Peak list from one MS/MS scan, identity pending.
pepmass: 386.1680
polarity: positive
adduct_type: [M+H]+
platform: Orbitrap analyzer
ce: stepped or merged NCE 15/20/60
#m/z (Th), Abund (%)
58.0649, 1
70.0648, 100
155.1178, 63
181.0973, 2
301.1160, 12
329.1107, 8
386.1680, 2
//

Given [M+H]+, one obtains M = 386.1680 - 1.0073 = 385.1607 Da.
Candidates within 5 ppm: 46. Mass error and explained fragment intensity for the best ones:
C16H27N5O2S2 +0.3 ppm, 100%
C16H19N9O3 -0.9 ppm, 100%
C21H21F2N3O2 +1.4 ppm, 100%
C18H22F3N3O3 -1.6 ppm, 100%
C15H23N5O7 +2.5 ppm, 100%
Same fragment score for C18H22F3N3O3 and C16H19N9O3; reported formula C18H22F3N3O3 (error -1.6 ppm, RDBE 8).
Product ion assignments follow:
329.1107 C15H16F3N2O3+, loss of C3H7N
301.1160 C14H16F3N2O2+, loss of C4H7NO
155.1178 C8H15N2O+, loss of C10H8F3NO2
70.0648 C4H8N+, loss of C14H15F3N2O3; pyrrolinium (proline/pyrrolidine immonium)
Pieces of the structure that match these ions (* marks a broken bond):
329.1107 *C(=O)C1CCCN1C(=O)NCCc1ccc(OC(F)(F)F)cc1
301.1160 *C1CCCN1C(=O)NCCc1ccc(OC(F)(F)F)cc1
155.1178 *N1CCCC1C(=O)NC1CC1
70.0648 *C1CCCN1*
Note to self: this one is O=C(NC1CC1)C1CCCN1C(=O)NCCc1ccc(OC(F)(F)F)cc1, C18H22F3N3O3.
